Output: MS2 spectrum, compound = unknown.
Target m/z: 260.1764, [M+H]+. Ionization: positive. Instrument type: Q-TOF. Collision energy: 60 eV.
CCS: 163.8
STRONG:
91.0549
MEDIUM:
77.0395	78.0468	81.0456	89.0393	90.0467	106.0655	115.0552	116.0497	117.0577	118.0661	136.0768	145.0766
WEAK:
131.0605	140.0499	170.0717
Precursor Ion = C15H22N3O+
Diagnostic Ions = 91.0549 = benzyl/tropylium; 77.0395 = phenyl
Formula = C15H21N3O
Rdbe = 7
Smiles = CC(C)Cn1cc(CNc2cccc(CO)c2)cn1
Name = [3-({[1-(2-methylpropyl)-1H-pyrazol-4-yl]methyl}amino)phenyl]methanol
